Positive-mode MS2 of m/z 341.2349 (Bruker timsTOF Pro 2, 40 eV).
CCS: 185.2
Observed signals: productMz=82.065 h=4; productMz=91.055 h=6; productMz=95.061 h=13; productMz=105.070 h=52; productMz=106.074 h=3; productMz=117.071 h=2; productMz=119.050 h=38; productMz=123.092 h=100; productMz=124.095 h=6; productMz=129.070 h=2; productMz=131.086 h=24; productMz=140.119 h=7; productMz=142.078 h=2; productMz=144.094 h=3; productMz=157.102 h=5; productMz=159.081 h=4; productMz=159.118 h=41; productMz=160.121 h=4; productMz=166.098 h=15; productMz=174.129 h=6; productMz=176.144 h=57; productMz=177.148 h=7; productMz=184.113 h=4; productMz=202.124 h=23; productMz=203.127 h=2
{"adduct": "[M+H]+", "fragments": "176.144 C12H18N+; 159.118 C12H15+; 131.086 C10H11+; 123.092 C7H11N2+; 105.070 C8H9+", "formula": "C20H28N4O", "smiles": "Cc1ccc(C2CCCCN2C(=O)NC(C)Cc2cc(C)[nH]n2)cc1", "name": "N-[1-(5-methyl-1H-pyrazol-3-yl)propan-2-yl]-2-(4-methylphenyl)piperidine-1-carboxamide"}
